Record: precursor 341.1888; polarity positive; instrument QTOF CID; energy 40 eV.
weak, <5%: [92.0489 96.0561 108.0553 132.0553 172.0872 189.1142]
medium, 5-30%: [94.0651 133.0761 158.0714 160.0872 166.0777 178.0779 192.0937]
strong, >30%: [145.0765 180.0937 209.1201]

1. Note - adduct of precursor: [M+H]+
2. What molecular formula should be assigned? C18H21FN6
3. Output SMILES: Cn1c(CNCC2CC(F)CN2c2cccnn2)nc2ccccc21
